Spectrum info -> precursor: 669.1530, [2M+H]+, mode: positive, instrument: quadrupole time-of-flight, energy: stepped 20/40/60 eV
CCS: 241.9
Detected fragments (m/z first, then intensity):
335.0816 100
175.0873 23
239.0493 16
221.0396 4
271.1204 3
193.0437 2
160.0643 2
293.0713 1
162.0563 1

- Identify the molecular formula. C14H14N4O4S
- State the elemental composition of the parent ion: C28H29N8O8S2+
- What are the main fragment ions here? 175.0873 C10H11N2O+
- Putative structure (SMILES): COc1cccc(-n2ccnc2S(=O)(=O)Cc2noc(C)n2)c1
